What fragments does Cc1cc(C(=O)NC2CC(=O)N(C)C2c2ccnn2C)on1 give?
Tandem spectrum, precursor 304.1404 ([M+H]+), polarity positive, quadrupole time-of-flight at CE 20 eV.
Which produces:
110.0247 (0.03), 177.1141 (0.05), 178.0987 (0.26), 180.0773 (0.05), 194.0931 (0.08), 222.0880 (0.43), 245.1037 (0.62), 247.1195 (0.18), 273.0987 (1.00), 304.1414 (0.68).
